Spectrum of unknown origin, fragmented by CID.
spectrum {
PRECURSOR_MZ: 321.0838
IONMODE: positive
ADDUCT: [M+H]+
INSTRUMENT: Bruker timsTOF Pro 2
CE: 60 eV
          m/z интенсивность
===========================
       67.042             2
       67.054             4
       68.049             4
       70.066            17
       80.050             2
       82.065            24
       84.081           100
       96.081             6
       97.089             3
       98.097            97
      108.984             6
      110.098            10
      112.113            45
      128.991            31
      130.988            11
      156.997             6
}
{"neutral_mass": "320.0762", "precursor_ion": "C13H19ClFN2O2S+", "fragments": "112.113 C7H14N+, 98.097 C6H12N+, 84.081 C5H10N+", "diagnostic_ions": "70.066 = pyrrolinium (proline/pyrrolidine immonium)", "formula": "C13H18ClFN2O2S", "rdbe": "5", "groups": "tertiary amine; sulfonamide; benzene ring; pyrrolidine; aryl fluoride; aryl chloride", "smiles": "CCN1CCCC1CNS(=O)(=O)c1cc(F)ccc1Cl"}
